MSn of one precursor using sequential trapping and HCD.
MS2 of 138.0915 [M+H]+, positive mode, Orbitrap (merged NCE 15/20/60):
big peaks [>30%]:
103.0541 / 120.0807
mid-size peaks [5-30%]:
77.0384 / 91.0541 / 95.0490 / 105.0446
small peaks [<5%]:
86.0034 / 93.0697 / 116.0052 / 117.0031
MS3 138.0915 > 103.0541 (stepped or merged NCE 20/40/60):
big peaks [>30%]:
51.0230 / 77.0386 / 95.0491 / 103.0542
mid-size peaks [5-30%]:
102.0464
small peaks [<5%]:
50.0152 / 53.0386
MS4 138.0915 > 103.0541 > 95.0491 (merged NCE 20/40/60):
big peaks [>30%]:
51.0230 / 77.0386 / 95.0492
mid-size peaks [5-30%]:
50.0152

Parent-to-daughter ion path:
C8H12NO+ -(H5NO)-> C8H7+
Which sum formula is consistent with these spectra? C8H11NO. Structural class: Organonitrogen compounds / Amines. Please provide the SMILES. NCC(O)c1ccccc1. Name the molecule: 2-Amino-1-phenylethanol.
